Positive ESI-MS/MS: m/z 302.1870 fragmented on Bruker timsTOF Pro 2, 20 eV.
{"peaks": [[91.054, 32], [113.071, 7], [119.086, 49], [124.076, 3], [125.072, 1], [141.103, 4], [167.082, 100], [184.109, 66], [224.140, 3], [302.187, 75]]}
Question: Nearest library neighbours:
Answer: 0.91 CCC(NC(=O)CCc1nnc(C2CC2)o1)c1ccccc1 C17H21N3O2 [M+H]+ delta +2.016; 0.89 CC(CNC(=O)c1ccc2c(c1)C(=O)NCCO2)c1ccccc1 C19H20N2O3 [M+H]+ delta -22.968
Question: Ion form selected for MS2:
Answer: [M+H]+
Question: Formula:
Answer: C17H23N3O2
Question: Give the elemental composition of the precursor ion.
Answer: C17H24N3O2+
Question: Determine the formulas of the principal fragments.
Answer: 184.109 C8H14N3O2+; 167.082 C8H11N2O2+; 119.086 C9H11+; 113.071 C5H9N2O+; 91.054 C7H7+
Question: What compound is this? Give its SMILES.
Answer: CCC(NC(=O)N1CCC2(CNC(=O)C2)C1)c1ccccc1
